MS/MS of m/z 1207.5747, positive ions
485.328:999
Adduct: [M+H-H2O]+
Formula: C57H92O28
Np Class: Terpenoids > Triterpenoids
Groups: ester; alcohol; glycoside
Smiles: CC1OC(OC2C(OC(=O)C34CCC(C)(C)CC3C3=CCC5C6(C)CC(O)C(OC7OC(CO)C(O)C(O)C7O)C(C)(CO)C6C(O)CC5(C)C3(C)CC4O)OCC(O)C2O)C(O)C(O)C1OC1OCC(O)C(OC2OCC(O)(CO)C2O)C1O
Name: Butyroside B
Reported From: Diploknema butyracea
Instrument: Orbitrap ID-X
Collision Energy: stepped or merged NCE 15/20/60
